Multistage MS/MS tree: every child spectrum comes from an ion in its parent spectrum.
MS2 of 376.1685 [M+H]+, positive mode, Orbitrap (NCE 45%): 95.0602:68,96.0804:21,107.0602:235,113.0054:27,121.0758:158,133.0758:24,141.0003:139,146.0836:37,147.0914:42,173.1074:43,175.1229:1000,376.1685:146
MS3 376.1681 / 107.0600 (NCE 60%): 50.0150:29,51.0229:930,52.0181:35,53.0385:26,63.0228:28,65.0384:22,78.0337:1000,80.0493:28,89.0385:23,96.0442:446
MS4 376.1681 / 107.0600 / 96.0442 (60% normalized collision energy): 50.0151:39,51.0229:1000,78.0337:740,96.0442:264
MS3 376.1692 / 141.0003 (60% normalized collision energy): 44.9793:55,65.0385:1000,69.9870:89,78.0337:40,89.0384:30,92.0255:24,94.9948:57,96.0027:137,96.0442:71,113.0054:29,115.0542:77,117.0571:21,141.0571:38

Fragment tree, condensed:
C19H26N3O3S+, minus C13H19NO3S gives C6H7N2+
C19H26N3O3S+, minus C13H21N3O gives C6H5O2S+
Formula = C19H25N3O3S
Smiles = CCOc1ccccc1S(=O)(=O)NCC1CCN(c2ccccn2)CC1
